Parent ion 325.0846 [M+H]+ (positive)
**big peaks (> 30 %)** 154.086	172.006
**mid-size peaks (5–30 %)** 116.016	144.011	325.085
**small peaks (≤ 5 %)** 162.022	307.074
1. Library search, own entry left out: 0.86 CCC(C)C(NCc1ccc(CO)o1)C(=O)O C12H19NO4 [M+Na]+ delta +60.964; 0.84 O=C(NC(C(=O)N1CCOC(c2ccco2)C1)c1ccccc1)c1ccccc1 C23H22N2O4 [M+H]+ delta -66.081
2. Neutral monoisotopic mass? 324.0780
3. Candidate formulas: C12H18FO7P (-0.3 ppm), C14H16N2O5S (-2.1 ppm), C15H17O6P (+3.2 ppm), C14H13F5O3 (-3.6 ppm), C10H19ClF2O7 (-4.4 ppm); 45 CHNOPSFCl formulas within 5 ppm
4. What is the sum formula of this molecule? C14H16N2O5S
5. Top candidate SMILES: COc1ccc(NC(=O)CN2C(=O)CSCC2=O)c(OC)c1
6. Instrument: Orbitrap ID-X
7. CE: 15% (normalized)
